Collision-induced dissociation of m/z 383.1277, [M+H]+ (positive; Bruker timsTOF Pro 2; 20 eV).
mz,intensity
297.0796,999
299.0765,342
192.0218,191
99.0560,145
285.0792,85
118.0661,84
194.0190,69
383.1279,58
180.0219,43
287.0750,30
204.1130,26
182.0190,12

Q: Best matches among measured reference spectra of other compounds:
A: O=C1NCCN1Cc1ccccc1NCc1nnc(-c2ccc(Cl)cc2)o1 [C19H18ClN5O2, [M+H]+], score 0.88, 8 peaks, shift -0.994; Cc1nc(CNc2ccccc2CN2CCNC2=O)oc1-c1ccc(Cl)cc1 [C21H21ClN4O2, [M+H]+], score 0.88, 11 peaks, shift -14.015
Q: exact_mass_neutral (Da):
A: 382.1197
Q: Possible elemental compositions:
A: C20H19ClN4O2 (+2.0 ppm), C16H27ClO6S (-3.3 ppm), C23H15FN4O (-6.7 ppm), C13H24ClFN6S2 (+7.3 ppm), C12H20F2N6O4S (-8.0 ppm); 148 CHNOPSFCl formulas within 10 ppm
Q: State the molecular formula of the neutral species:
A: C20H19ClN4O2
Q: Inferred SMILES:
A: O=C1NCCN1Cc1ccccc1NCc1ncc(-c2ccccc2Cl)o1
